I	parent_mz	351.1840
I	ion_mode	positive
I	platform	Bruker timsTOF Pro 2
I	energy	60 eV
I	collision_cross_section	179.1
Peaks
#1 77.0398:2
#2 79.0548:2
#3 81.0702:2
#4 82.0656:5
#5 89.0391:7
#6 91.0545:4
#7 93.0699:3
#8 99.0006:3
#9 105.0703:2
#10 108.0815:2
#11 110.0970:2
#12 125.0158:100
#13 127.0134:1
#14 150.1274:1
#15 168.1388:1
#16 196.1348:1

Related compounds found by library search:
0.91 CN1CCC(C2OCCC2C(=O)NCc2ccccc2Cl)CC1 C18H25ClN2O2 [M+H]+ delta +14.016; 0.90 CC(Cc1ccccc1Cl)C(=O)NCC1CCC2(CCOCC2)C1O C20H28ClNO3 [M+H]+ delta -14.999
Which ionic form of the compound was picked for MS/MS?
[M+H]+
Neutral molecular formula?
C19H27ClN2O2
Which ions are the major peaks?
125.0158 C7H6Cl+; 91.0545 C7H7+; 89.0391 C7H5+; 82.0656 C5H8N+
Substructure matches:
amide, secondary amine, benzene ring, piperidine, aryl chloride
Identify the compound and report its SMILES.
CN(Cc1ccccc1Cl)C(=O)C1CCOC1CC1CCNCC1
